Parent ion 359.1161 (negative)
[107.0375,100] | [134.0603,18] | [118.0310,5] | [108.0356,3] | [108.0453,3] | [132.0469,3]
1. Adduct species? [M-H]-
2. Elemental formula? C19H21ClN2O3
3. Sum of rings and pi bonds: 10
4. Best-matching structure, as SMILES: c1ccc(Cl)c(CN2CCN(c3ccccc3OC)CC2)c1C(=O)O
5. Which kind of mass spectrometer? Bruker timsTOF Pro 2
6. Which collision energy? 60 eV
7. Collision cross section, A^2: 190.0
